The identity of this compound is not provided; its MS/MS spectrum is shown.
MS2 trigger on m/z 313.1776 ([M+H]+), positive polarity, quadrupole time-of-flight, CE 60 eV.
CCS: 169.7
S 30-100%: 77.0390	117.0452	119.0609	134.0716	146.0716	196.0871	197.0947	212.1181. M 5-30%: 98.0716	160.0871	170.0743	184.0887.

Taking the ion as [M+H]+, the neutral mass is 313.1776 - 1.0073 = 312.1703 Da.
29 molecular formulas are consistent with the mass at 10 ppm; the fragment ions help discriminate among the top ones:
C16H20N6O +1.5 ppm, 100%
C13H21FN6O2 -2.2 ppm, 82%
C14H25N4O2P -3.8 ppm, 82%
C13H24N6OS -9.3 ppm, 68%
Assigned: C16H20N6O; ppm error +1.5; rings + double bonds 10.
Formulas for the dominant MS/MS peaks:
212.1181 C13H14N3+, loss of C3H7N3O
196.0871 C12H10N3+, loss of C4H11N3O
184.0887 C11H10N3+, loss of C5H11N3O
160.0871 C9H10N3+, loss of C7H11N3O
146.0716 C8H8N3+, loss of C8H13N3O
134.0716 C7H8N3+, loss of C9H13N3O
119.0609 C7H7N2+, loss of C9H14N4O
117.0452 C7H5N2+, loss of C9H16N4O
77.0390 C6H5+, loss of C10H16N6O
Explained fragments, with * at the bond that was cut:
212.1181 *CC1(*)CCCN(c2nccc(C)c2C#N)C1
196.0871 *C1(*)CCCN(c2nccc(C)c2C#N)C1
184.0887 *CCCN(C*)c1nccc(C)c1C#N
134.0716 *N(*)c1nccc(C)c1C#N
These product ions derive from Cc1ccnc(N2CCCC(O)(Cc3nncn3C)C2)c1C#N, molecular formula C16H20N6O.
Other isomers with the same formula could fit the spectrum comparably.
